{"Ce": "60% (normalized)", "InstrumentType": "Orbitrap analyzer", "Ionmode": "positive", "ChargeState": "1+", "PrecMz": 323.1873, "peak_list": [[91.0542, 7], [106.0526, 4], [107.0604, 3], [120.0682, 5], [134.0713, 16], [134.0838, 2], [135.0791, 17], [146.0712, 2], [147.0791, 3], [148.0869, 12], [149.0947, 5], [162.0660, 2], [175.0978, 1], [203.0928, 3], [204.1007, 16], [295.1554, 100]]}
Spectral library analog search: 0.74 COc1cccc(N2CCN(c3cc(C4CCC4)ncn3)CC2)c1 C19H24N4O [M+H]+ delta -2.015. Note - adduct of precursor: [M+H]+. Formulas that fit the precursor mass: C11H24ClFN8 (+1.2 ppm), C16H23FN4O2 (-1.5 ppm), C19H22N4O (+2.1 ppm), C11H26N6O3S (+4.1 ppm), C15H30O5S (-4.3 ppm); 13 CHNOPSFCl formulas within 5 ppm. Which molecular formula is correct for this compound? C19H22N4O. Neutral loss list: C2H4 (ethylene) to 295.1554. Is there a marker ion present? 91.0542 = benzyl/tropylium. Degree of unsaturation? 11. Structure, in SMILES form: O=C1CN(c2cc(C3CCC3)ncn2)CCN1Cc1ccccc1.
